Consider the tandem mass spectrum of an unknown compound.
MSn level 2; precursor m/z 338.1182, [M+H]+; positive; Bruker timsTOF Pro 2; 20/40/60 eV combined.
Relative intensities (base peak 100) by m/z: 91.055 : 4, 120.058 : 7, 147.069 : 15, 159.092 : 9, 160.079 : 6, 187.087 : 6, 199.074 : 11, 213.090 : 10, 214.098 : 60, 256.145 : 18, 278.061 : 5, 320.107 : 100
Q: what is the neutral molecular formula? C15H19N3O4S
Library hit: 2,4-dimethyl-6-[1-(propan-2-yl)-1H-imidazole-4-sulfonamido]benzoic acid
Report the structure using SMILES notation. O=S(=O)(Nc1cc(C)cc(C)c1C(=O)O)c1cn(C(C)C)cn1
